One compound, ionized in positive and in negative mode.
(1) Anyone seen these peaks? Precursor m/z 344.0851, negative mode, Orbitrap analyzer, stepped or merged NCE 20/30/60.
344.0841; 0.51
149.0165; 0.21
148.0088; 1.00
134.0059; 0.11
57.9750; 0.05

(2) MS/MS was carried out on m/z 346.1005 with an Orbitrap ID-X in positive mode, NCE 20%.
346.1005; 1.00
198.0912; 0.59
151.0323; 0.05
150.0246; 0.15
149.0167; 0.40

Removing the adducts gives 345.0924 from 344.0851 as [M-H]-; 345.0932 from 346.1005 as [M+H]+.
1. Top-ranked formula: C20H15N3OS
2. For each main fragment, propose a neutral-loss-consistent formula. from the [M+H]+ precursor, 198.0912 C13H12NO+, 151.0323 C7H7N2S+, 150.0246 C7H6N2S+, 149.0167 C7H5N2S+
3. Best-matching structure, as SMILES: C(=NNc1nc2ccccc2s1)c1cccc(Oc2ccccc2)c1
